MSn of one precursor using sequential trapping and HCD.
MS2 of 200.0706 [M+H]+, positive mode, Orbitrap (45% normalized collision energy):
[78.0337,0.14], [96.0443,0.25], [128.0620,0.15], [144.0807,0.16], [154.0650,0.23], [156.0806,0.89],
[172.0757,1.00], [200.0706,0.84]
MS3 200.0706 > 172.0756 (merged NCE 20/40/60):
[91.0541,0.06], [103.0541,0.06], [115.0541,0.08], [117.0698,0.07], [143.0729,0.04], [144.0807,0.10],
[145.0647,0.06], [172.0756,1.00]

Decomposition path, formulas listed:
C12H10NO2+ -(CO)-> C11H10NO+
1. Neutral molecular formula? C12H9NO2
2. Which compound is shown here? 3-Phenylisonicotinic acid
3. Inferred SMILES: O=C(O)c1ccncc1-c1ccccc1
